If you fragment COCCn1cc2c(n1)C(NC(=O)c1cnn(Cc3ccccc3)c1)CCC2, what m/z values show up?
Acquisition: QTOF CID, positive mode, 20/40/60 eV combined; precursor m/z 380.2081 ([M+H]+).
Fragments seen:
121.076 9
147.092 11
179.118 100
380.208 3
CCS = 198.7
